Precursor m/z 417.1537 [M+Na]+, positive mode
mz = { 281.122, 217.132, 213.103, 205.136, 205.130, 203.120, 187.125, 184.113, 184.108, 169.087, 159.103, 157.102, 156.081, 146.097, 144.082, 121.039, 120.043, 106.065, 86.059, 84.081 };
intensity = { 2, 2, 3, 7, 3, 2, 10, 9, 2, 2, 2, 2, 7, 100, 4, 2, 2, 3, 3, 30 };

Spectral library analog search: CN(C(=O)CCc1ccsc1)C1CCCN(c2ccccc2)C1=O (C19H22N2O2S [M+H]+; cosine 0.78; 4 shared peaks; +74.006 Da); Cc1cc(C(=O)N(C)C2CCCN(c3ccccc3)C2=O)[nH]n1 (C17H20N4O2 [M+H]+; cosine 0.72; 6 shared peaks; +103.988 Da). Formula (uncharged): C21H22N4O4. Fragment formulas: 187.125 C12H15N2+, 146.097 C10H12N+, 84.081 C5H10N+. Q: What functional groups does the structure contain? amide; lactam; benzene ring; furan. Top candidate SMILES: CN(C(=O)CCc1nc(-c2ccco2)no1)C1CCCN(c2ccccc2)C1=O. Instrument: Bruker timsTOF Pro 2. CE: 60 eV. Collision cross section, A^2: 189.6.
